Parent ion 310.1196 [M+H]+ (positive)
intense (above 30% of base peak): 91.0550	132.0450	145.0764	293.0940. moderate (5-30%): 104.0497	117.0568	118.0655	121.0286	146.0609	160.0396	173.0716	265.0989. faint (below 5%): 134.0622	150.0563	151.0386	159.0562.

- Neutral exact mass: 309.1113
- Elemental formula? C17H15N3O3
- Give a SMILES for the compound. NC(=O)c1ccccc1OCc1nc(Cc2ccccc2)no1
- Which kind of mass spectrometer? Bruker timsTOF Pro 2
- Energy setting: 20 eV
